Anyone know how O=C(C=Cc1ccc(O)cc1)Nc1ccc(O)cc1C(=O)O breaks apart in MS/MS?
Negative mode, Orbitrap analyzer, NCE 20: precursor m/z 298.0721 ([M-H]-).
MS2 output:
msms:
- [134.025, 3, "C7H4NO2-"]
- [145.030, 9, "C9H5O2-"]
- [160.041, 26, "C9H6NO2-"]
- [178.015, 13, "C8H4NO4-"]
- [226.087, 14, "C14H12NO2-"]
- [236.071, 8, "C15H10NO2-"]
- [254.082, 100, "C15H12NO3-"]
- [298.071, 79]
